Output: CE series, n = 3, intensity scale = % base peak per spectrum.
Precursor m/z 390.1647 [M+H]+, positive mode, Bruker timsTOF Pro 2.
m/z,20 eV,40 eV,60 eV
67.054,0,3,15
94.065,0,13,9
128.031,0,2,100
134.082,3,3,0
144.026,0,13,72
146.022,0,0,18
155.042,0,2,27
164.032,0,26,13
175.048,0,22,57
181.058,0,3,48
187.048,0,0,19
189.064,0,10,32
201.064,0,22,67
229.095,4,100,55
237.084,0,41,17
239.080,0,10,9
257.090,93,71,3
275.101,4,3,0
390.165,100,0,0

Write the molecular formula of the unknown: C17H22F3N3O4
Structure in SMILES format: C1(C(=O)N(CCOC)CC(=O)O)CCCN(c2ncccc2C(F)(F)F)C1
